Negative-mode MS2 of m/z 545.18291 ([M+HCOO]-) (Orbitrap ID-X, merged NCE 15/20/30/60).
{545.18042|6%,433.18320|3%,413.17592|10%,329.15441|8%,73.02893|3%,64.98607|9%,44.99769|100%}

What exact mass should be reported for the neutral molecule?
500.1844
Possible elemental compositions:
C25H31F3O5S (+0.6 ppm), C12H32F3N10O2PS2 (+1.2 ppm), C22H32F4O6S (-1.7 ppm); 186 CHNOPSFCl formulas within 5 ppm
Formula:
C25H31F3O5S
What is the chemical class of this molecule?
Steroids and steroid derivatives / Steroid esters
Known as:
Fluticasone propionate
Any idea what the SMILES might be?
CCC(=O)OC1(C(=O)SCF)C(C)CC2C3CC(F)C4=CC(=O)C=CC4(C)C3(F)C(O)CC21C
